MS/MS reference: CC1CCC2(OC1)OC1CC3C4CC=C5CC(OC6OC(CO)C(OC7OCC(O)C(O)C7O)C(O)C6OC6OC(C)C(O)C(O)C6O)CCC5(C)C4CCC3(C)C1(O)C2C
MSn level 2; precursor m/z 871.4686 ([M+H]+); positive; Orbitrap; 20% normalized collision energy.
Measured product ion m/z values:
m/z:
85.028; 129.054; 147.065; 225.076; 279.107; 309.119; 395.295; 413.305
Intensity:
0.17; 0.22; 0.12; 0.07; 0.09; 0.08; 0.49; 1.00
label:
C4H5O2+; C6H9O3+; C6H11O4+; -; -; -; C27H39O2+; C27H41O3+
